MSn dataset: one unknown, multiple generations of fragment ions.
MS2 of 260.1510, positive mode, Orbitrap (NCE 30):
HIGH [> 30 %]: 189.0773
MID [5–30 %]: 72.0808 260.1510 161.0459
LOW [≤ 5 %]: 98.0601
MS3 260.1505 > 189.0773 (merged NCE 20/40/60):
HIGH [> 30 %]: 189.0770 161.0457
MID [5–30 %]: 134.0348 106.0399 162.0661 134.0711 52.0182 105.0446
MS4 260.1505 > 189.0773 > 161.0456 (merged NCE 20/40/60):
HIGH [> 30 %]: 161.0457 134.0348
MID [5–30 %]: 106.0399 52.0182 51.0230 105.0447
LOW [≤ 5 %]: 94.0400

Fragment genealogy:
C13H18N5O+ -(C4H9N)-> C9H9N4O+ -(C2H4)-> C7H5N4O+
ADDUCT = [M+H]+
FORMULA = C13H17N5O
SMILES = CCn1cc(-c2[nH]ncc2C(=O)N2CCCC2)cn1
